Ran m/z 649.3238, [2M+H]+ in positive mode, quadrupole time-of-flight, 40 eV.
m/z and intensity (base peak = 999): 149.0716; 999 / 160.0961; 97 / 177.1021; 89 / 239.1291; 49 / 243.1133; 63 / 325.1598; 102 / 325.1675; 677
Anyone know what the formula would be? C18H20N4O2. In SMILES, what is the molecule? CC1CN(C(=O)C2CC2c2cnn(C)c2)c2ccccc2NC1=O.
